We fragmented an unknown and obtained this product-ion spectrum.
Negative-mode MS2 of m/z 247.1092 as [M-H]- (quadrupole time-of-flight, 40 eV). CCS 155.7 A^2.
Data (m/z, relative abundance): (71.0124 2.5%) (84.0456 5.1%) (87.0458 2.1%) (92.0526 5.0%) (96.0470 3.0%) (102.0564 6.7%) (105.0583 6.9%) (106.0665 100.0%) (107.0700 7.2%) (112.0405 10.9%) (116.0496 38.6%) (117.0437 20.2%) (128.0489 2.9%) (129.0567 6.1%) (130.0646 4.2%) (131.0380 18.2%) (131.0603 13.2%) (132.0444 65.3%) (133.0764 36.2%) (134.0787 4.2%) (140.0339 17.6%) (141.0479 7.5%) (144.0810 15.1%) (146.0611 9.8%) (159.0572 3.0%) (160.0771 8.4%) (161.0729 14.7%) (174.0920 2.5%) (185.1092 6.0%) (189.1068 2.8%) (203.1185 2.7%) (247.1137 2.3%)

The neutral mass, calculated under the [M-H]- assumption, is 247.1092 + 1.0073 = 248.1165 Da.
We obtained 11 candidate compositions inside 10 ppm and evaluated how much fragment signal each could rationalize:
C13H16N2O3 +1.5 ppm, 90%
C8H17ClN6O +5.0 ppm, 46%
C7H17N6O2P +5.7 ppm, 77%
C11H13FN6 -8.4 ppm, 76%
Second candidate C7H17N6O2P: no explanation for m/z 185.1092. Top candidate C13H16N2O3: C12H13N2-.
Fragment-based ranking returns C13H16N2O3; error = +1.5 ppm, RDBE = 7.
Can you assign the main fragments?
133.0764 C8H9N2-, loss of C5H6O3
132.0444 C8H6NO-, loss of C5H9NO2
131.0380 C8H5NO-, loss of C5H10NO2
116.0496 C8H6N-, loss of C5H9NO3
106.0665 C7H8N-, loss of C6H7NO3
Portions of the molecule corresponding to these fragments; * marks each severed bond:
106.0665 *Cc1ccccc1N*
The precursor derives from 2-(2-oxo-2,3,4,5-tetrahydro-1H-1,4-benzodiazepin-4-yl)butanoic acid (C13H16N2O3), SMILES CCC(C(=O)O)N1CC(=O)Nc2ccccc2C1.
